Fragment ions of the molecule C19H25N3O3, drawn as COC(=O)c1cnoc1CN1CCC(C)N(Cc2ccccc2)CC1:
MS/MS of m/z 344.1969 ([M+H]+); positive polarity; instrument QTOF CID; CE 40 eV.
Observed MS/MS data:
91.055 (100, C7H7+), 151.051 (10, C7H7N2O2+), 312.172 (7, C18H22N3O2+), 134.097 (6, C9H12N+), 137.035 (5, C6H5N2O2+), 127.124 (5, C7H15N2+), 165.067 (4, C8H9N2O2+), 160.114 (3, C11H14N+), 112.100 (3, C6H12N2+), 179.082 (3, C9H11N2O2+), 132.081 (2, C9H10N+), 270.124 (2, C15H16N3O2+)
